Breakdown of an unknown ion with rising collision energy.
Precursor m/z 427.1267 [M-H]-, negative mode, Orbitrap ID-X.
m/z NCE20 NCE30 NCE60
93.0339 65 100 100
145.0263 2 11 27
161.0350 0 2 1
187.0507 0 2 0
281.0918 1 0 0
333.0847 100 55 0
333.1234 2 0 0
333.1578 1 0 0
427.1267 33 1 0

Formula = C23H19F3N2O3
Smiles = O=C(NCCOc1ccccc1)c1ccccc1NC(=O)c1ccccc1C(F)(F)F
